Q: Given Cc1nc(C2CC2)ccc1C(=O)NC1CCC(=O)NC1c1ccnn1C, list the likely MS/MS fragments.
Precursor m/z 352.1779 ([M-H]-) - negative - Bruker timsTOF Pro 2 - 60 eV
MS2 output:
strong (>30%): 132.0831 [C9H10N-]
medium (5-30%): 176.0868 176.0823
weak (<5%): 197.1068 130.0660 [C9H8N-] 94.0280 90.0330
CCS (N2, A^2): 191.9
